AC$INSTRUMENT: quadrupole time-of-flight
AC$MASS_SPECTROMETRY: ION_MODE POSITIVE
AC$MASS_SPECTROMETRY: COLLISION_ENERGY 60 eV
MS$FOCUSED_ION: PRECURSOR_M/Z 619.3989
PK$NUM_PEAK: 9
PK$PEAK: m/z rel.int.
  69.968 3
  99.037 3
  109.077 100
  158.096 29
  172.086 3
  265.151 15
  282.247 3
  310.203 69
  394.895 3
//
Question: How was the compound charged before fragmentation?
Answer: [2M+H]+
Question: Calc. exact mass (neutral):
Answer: 309.1953
Question: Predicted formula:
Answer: C18H23N5
Question: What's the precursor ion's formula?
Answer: C36H47N10+
Question: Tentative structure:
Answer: Cc1ccc(C)c(-n2ncc(NC(C)c3cnn(C)c3)c2C)c1
